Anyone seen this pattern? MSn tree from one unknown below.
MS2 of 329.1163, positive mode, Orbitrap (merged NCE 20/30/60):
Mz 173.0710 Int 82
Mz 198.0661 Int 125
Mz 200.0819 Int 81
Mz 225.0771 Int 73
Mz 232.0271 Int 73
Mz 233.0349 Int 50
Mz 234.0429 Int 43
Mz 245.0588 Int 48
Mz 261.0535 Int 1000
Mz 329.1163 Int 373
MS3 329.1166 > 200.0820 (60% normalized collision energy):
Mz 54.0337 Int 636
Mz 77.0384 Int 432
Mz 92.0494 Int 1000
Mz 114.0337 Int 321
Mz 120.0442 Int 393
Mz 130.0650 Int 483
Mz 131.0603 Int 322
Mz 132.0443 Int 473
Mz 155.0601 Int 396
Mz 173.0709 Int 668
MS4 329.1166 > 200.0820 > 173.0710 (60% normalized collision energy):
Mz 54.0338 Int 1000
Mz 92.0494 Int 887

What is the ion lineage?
C17H18ClN4O+ -(C6H8ClN)-> C11H10N3O+ -(CHN)-> C10H9N2O+
Adduct	[M+H]+
Formula	C17H17ClN4O
Smiles	CN1C(=O)c2ccccc2N(C2CCCC2)c2nc(Cl)ncc21
Name	2-chloro-11-cyclopentyl-5-methyl-5H-benzo[e]pyrimido[5,4-b][1,4]diazepin-6(11H)-one
